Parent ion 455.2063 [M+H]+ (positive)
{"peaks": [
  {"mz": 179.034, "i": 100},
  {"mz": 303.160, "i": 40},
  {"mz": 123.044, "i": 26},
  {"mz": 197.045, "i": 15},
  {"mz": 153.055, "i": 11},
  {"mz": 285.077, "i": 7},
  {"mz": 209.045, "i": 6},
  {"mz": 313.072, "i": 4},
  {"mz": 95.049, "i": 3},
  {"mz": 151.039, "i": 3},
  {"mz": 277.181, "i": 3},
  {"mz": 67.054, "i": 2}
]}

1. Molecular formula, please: C26H30O7
2. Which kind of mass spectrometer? Orbitrap ID-X
3. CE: merged NCE 15/20/30/60
